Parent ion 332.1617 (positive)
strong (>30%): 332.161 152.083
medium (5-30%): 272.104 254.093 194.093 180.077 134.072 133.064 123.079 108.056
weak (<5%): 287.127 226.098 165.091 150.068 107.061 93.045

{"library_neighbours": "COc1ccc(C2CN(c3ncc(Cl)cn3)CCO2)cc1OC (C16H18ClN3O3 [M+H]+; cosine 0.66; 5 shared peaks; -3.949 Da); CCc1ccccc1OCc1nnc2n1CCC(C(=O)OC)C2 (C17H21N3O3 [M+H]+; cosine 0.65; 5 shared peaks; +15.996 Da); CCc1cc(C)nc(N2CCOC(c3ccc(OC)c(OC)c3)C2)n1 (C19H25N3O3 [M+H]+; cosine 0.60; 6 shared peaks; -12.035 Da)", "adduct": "[M+H]+", "candidate_formulas": "C10H27ClN5O3P (+1.3 ppm), C10H21N9O2S (+1.6 ppm), C17H21N3O4 (+3.7 ppm), C15H18FN7O (-3.8 ppm), C10H26FN5O2S2 (+9.7 ppm); 44 CHNOPSFCl formulas within 10 ppm", "formula": "C17H21N3O4", "smiles": "COc1ccc(C2CN(c3nccc(CO)n3)CCO2)cc1OC", "instrument": "Bruker timsTOF Pro 2", "collision_energy": "20/40/60 eV combined"}
